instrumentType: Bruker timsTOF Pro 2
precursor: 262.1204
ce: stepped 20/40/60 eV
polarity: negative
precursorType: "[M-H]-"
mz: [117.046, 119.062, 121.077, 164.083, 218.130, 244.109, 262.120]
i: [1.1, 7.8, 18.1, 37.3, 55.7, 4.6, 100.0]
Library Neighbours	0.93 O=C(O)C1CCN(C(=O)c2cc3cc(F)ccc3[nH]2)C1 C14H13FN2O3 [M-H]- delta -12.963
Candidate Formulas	C10H18FN3O4 (-1.7 ppm), C13H17N3O3 (+2.6 ppm), C7H18N7O2P (+6.5 ppm); 11 CHNOPSFCl formulas within 10 ppm
Formula	C13H17N3O3
Fragments	244.109 C13H14N3O2-, 218.130 C12H16N3O-, 164.083 C8H10N3O-, 121.077 C7H9N2-, 119.062 C7H7N2-
Rdbe	7
Smiles	O=C(O)C1CCN(C(=O)c2n[nH]c3c2CCCC3)C1
Name	1-(4,5,6,7-tetrahydro-1H-indazole-3-carbonyl)pyrrolidine-3-carboxylic acid
